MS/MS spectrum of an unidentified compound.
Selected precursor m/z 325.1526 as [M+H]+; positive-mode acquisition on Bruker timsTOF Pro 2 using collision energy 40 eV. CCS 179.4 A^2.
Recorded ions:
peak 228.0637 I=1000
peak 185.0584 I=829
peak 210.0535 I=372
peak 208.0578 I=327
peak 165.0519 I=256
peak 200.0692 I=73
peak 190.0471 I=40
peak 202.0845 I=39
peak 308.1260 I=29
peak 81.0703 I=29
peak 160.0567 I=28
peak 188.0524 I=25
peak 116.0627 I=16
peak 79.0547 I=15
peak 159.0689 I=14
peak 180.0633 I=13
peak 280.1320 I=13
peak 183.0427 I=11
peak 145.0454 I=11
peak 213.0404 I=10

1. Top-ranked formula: C17H19F3N2O
2. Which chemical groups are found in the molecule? amide, primary amine, benzene ring, trifluoromethyl
3. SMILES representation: NC1CC(C(=O)N2CCc3cc(C(F)(F)F)ccc3C2)C2CC12
4. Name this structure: rac-(1R,2R,4S,5S)-4-[6-(trifluoromethyl)-1,2,3,4-tetrahydroisoquinoline-2-carbonyl]bicyclo[3.1.0]hexan-2-amine
